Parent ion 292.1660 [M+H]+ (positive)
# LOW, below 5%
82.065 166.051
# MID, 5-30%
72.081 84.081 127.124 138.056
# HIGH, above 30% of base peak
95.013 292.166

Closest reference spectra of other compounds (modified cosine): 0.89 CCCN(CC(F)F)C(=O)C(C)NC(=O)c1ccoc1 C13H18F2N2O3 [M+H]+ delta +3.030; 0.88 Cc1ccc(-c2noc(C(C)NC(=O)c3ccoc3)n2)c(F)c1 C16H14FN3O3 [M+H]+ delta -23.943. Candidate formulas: C15H21N3O3 (+1.5 ppm), C13H23F2N3S (+2.2 ppm), C15H24ClF2N (+7.5 ppm), C13H20F3N3O (+9.9 ppm); 14 CHNOPSFCl formulas within 10 ppm. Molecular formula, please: C15H21N3O3. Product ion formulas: 166.051 C8H8NO3+; 138.056 C7H8NO2+; 127.124 C7H15N2+; 95.013 C5H3O2+; 84.081 C5H10N+; 82.065 C5H8N+; 72.081 C4H10N+. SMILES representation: CC(NC(=O)c1ccoc1)C(=O)N1CCN2CCC1CC2. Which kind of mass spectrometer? Bruker timsTOF Pro 2. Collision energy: stepped 20/40/60 eV. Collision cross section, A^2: 170.0.
